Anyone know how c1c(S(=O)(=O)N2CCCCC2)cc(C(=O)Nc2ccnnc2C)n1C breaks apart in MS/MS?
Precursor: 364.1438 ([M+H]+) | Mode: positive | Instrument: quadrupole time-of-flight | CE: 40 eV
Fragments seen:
mz;Int.
80.050;13
84.081;2
96.045;5
108.045;22
111.056;7
124.040;100
136.051;9
144.012;5
172.007;74
255.080;57
